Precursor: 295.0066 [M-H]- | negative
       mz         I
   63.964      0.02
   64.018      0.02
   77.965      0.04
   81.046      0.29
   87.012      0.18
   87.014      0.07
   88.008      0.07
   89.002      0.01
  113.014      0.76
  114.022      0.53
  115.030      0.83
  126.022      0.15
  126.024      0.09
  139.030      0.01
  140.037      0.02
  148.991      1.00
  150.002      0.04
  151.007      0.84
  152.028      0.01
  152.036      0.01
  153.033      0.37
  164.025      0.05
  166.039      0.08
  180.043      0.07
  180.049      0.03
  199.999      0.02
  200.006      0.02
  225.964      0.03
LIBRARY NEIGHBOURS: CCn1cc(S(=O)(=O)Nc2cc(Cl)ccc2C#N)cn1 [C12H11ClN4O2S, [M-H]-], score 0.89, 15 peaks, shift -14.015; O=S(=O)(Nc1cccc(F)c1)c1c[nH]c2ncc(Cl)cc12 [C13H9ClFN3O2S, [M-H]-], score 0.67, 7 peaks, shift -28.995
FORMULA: C11H9ClN4O2S
SMILES: Cn1cc(S(=O)(=O)Nc2cc(Cl)ccc2C#N)cn1
INSTRUMENT: Bruker timsTOF Pro 2
COLLISION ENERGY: 60 eV
CCS: 162.5
